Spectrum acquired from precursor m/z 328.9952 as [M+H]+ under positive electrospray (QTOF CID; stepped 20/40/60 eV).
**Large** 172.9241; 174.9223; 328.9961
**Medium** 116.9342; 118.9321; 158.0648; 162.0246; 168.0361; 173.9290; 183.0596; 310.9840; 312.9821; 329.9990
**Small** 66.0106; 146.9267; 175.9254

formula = C12H13BrN2O2S
smiles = CC(C)(C)c1csc(NC(=O)c2ccc(Br)o2)n1
